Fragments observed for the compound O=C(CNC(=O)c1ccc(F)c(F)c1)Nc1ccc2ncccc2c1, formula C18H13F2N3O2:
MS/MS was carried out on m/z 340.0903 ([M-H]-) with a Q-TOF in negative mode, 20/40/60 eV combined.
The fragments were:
143.062 100
196.022 74
340.091 61
152.032 17
113.021 12
132.026 6
93.015 4
168.027 4
CCS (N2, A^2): 180.5
